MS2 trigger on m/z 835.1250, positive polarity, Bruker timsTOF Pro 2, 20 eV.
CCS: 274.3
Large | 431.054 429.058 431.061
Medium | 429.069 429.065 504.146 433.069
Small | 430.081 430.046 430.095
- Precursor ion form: [2M+Na]+
- What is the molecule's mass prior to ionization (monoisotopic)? 406.0692
- Elemental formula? C19H20BrFN2O2
- Write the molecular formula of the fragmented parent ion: C38H40Br2F2N4NaO4+
